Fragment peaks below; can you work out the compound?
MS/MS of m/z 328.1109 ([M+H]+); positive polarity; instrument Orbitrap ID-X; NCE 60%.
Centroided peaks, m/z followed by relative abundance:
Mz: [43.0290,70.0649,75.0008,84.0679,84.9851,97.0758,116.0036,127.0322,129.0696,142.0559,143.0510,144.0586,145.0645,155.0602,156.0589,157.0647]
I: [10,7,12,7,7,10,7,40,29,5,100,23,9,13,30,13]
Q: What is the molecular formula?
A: C17H17N3O2S
Q: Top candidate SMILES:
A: CC(C)c1nnc(NC(=O)COc2ccc3ccccc3c2)s1
